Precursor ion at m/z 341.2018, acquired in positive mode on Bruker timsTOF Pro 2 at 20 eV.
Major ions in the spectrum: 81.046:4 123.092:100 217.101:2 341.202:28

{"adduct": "[M+H]+", "neutral_mass": "340.1933", "candidate_formulas": "C11H23F3N8O (-0.5 ppm), C13H27ClF2N6 (-2.5 ppm), C16H28N4O2S (+3.6 ppm), C15H30ClFN2O3 (+4.8 ppm), C19H30FO2P (-6.5 ppm); 32 CHNOPSFCl formulas within 10 ppm", "formula": "C16H28N4O2S", "fragments": "123.092 C7H11N2+; 81.046 C4H5N2+", "name": "1-[(1-methylcyclopropyl)sulfonyl]-4-[(1-propyl-1H-pyrazol-4-yl)methyl]-1,4-diazepane", "smiles": "CCCn1cc(CN2CCCN(S(=O)(=O)C3(C)CC3)CC2)cn1"}
